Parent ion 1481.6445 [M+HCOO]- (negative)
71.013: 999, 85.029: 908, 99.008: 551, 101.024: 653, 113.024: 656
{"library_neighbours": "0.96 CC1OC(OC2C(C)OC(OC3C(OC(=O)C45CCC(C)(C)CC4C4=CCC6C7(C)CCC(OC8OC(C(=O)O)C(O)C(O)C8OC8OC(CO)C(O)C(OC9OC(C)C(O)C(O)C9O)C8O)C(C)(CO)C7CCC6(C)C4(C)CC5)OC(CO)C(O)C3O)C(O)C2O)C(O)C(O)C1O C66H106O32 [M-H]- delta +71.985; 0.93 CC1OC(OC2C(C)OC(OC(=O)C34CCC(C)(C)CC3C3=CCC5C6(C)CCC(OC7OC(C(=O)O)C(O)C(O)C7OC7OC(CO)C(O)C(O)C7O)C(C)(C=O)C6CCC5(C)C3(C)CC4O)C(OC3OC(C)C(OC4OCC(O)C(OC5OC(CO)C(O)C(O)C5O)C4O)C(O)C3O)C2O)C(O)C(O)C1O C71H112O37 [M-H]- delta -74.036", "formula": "C67H104O33", "fragments": "101.024 C4H5O3-, 99.008 C4H3O3-, 85.029 C4H5O2-", "class": "Lipids and lipid-like molecules / Prenol lipids", "groups": "carboxylic acid; ester; alcohol; glycoside", "smiles": "CC(=O)OCC1OC(OC2C(O)COC(OC3C(O)C(C)(C)CC4C5=CCC6C7(C)CCC(OC8OC(C(=O)O)C(O)C(O)C8OC8OC(CO)C(O)C(O)C8OC8OC(CO)C(O)C(O)C8O)C(C)(CO)C7CCC6(C)C5(C)CCC43C)C2O)C(OC(C)=O)C(OC(C)=O)C1OC(C)=O", "name": "soyasaponin Ab", "instrument": "Orbitrap ID-X", "collision_energy": "NCE 15/20/60 merged"}
